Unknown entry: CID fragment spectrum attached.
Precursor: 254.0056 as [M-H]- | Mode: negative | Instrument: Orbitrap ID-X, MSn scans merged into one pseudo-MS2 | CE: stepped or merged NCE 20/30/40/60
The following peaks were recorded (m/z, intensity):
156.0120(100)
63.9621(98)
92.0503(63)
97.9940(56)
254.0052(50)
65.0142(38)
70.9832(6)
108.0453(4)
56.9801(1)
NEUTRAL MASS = 255.0136
PRECURSOR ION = C9H8N3O2S2-
FRAGMENTS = 156.0120 C6H6NO2S-, 92.0503 C6H6N-, 63.9621 O2S-
FORMULA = C9H9N3O2S2
RDBE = 7
CLASS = Benzene and substituted derivatives / Benzenesulfonamides
GROUPS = aniline nitrogen, sulfonamide, benzene ring, thiazole
SMILES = Nc1ccc(S(=O)(=O)Nc2nccs2)cc1
NAME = sulfathiazole
